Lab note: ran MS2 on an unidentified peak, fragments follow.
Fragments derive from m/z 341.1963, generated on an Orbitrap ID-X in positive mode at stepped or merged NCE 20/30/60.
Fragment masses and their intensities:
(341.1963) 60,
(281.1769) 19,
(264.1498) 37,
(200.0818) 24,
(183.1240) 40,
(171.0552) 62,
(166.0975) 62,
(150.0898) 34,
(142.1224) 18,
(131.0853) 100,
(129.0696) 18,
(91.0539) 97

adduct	[M+H]+
formula	C19H24N4O2
smiles	C1CCn2nc(COC)nc2C1NC(=O)C(c1ccccc1)C1CC1
